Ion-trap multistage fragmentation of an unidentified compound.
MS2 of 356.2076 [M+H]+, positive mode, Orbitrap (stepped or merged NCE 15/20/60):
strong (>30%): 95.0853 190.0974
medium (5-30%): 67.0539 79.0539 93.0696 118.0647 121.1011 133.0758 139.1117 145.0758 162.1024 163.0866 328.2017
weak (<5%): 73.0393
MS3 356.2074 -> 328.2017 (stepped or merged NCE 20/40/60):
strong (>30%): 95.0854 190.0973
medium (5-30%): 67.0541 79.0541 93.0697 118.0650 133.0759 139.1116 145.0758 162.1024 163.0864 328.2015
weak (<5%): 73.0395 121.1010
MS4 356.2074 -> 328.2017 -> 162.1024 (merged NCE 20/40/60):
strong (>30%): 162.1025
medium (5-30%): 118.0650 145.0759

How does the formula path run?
C19H26N5O2+ -(N2)-> C19H26N3O2+
Question: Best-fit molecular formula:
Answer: C19H25N5O2
Question: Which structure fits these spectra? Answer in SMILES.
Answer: Cc1ccc(-c2nnn(CC(=O)NC3CCCC34CCOCC4)n2)cc1
